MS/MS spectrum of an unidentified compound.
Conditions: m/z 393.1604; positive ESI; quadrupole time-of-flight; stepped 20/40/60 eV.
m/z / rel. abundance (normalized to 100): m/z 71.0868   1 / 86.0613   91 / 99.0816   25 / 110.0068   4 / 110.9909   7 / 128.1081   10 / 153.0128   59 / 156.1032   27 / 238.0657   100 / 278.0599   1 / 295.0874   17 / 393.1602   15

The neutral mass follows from [M+H]+ as 393.1604 - 1.0073 = 392.1531 Da.
Within 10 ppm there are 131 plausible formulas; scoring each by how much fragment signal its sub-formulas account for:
C19H20N8S -0.1 ppm, 95%
C15H25FN4O5S +0.4 ppm, 95%
C16H29N2O5PS -0.9 ppm, 95%
C11H24N10O2S2 +1.6 ppm, 100%
C18H24N4O4S +3.3 ppm, 100%
Coverage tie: C18H24N4O4S and C11H24N10O2S2. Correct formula C18H24N4O4S, mass error +3.3 ppm, RDBE 9.
Explaining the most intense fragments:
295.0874 C12H15N4O3S+, loss of C6H10O
156.1032 C8H14NO2+, loss of C10H11N3O2S
153.0128 C6H5N2OS+, loss of C12H20N2O3
128.1081 C7H14NO+, loss of C11H11N3O3S
99.0816 C6H11O+, loss of C12H14N4O3S
86.0613 C4H8NO+, loss of C14H17N3O3S
Fragmentation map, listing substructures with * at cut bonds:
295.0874 *NCC(=O)N1CCOCC1c1nnc(-c2cccs2)o1
156.1032 *C(=O)CNC(=O)CC(C)(C)C
153.0128 *c1nnc(-c2cccs2)o1
128.1081 *CNC(=O)CC(C)(C)C
Formula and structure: C18H24N4O4S; CC(C)(C)CC(=O)NCC(=O)N1CCOCC1c1nnc(-c2cccs2)o1
